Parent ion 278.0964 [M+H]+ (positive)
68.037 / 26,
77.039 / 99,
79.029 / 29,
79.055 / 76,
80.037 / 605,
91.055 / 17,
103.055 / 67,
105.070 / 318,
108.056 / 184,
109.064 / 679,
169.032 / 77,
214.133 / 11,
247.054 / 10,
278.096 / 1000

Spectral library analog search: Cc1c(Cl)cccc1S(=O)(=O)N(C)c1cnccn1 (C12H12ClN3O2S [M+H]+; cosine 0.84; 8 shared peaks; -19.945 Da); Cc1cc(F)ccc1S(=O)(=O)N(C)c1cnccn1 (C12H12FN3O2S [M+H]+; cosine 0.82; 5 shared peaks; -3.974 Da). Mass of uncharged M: 277.0885. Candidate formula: C13H15N3O2S. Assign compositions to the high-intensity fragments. 108.056 C5H6N3+; 105.070 C8H9+; 80.037 C4H4N2+. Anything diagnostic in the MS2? 77.039 = phenyl. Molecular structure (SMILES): CCc1ccccc1S(=O)(=O)N(C)c1cnccn1. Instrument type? Bruker timsTOF Pro 2. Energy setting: 20/40/60 eV combined. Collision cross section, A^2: 161.8.
